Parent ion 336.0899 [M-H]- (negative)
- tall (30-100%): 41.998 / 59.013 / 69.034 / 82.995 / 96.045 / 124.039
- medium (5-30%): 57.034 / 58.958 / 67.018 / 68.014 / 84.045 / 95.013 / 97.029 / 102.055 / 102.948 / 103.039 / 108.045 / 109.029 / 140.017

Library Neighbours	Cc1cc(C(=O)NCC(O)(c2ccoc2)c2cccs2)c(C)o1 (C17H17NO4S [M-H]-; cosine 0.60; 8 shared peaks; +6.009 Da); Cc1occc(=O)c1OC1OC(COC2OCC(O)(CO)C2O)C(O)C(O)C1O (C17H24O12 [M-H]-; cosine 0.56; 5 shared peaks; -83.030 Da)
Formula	C16H19NO5S
Fragments	124.039 C6H6NO2-; 82.995 C4H3S-; 59.013 C2H3O2-
Diagnostic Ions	59.013 = acetate or sugar cross-ring ion; 41.998 = cyanate
Smiles	CC(=O)OC(C)(C)C(=O)NCC(O)(c1ccco1)c1cccs1
Instrument	Orbitrap ID-X
Collision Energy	60% (normalized)
